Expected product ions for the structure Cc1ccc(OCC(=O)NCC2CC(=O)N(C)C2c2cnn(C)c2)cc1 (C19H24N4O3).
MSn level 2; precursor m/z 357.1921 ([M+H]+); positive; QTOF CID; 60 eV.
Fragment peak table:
strong (>30%): 94.065 [C6H8N+] 106.065 [C7H8N+] 110.060 [C6H8NO+] 119.060 [C7H7N2+] 121.076 [C7H9N2+] 133.076 [C8H9N2+] 161.071 [C9H9N2O+]
medium (5-30%): 77.039 [C6H5+] 79.055 [C6H7+] 80.050 [C5H6N+] 82.065 [C5H8N+] 91.055 [C7H7+] 92.049 [C6H6N+] 93.058 [C6H7N+] 95.060 [C5H7N2+] 104.049 [C7H6N+] 116.050 [C8H6N+] 118.052 [C7H6N2+] 135.092 [C8H11N2+]
Ion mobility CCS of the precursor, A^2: 184.1
